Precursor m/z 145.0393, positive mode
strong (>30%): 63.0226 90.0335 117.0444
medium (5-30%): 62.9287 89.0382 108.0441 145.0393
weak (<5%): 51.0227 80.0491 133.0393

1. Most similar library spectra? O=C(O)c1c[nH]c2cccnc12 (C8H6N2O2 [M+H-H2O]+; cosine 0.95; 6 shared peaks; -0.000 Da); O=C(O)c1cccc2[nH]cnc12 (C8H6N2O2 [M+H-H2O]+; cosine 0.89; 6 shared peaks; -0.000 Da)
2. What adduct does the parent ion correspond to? [M+H-H2O]+
3. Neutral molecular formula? C8H6N2O2
4. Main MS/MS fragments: 133.0393 C7H5N2O+; 117.0444 C7H5N2+
5. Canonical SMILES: O=C(O)c1ccc2cccnn12
6. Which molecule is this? pyrrolo[1,2-b]pyridazine-7-carboxylic acid
7. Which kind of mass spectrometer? Orbitrap ID-X
8. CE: NCE 45%
